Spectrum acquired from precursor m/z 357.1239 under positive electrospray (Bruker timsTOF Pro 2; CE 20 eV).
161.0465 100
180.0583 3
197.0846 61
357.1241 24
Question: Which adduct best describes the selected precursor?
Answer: [M+H]+
Question: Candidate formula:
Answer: C17H17ClN6O
Question: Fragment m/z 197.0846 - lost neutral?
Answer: C7H4N4O
Question: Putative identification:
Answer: 3-[1-(3-chlorophenyl)pyrrolidin-3-yl]-1-{[1,2,4]triazolo[1,5-a]pyridin-2-yl}urea
Question: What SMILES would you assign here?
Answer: O=C(Nc1nc2ccccn2n1)NC1CCN(c2cccc(Cl)c2)C1
